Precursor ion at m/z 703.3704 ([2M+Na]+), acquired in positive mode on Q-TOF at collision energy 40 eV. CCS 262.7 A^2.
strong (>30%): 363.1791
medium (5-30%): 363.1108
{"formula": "C19H24N4O2", "fragments": "363.1791 C19H24N4NaO2+"}
